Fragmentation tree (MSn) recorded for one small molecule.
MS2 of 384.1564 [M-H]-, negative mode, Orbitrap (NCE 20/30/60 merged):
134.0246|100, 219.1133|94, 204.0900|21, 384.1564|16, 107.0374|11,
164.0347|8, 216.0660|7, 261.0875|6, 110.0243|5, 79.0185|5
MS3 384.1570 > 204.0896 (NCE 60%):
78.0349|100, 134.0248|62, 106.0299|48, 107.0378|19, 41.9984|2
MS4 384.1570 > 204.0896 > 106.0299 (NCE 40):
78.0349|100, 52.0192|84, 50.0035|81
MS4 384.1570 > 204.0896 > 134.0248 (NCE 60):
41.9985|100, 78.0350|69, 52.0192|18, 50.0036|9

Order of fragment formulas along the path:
C20H22N3O5- -(C9H10NO3)-> C11H12N2O2- -(C5H8NO)-> C6H4NO-
C20H22N3O5- -(C9H10NO3)-> C11H12N2O2- -(C4H8N)-> C7H4NO2-
Q: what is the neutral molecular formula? C20H23N3O5. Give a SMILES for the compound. COc1ccc(NC(=O)C2CCCN2C(=O)C(C)NC(=O)c2ccco2)cc1.
